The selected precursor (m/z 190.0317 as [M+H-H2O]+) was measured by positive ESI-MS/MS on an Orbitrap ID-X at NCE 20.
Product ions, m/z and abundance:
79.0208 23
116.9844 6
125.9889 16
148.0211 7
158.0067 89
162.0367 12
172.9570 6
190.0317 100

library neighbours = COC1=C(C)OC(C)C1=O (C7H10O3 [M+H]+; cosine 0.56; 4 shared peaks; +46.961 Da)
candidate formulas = C10H9NO2S (-2.0 ppm), C8H3F2N5 (-3.2 ppm), C7H7F2NO4 (+3.3 ppm), C5H9F4NOS (+4.3 ppm); 6 CHNOPSFCl formulas within 5 ppm
formula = C10H9NO2S
fragments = 162.0367 C9H8NS+, 148.0211 C8H6NS+
neutral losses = CO (carbon monoxide) to 162.0367
smiles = O=C(O)CCc1nc2ccccc2s1
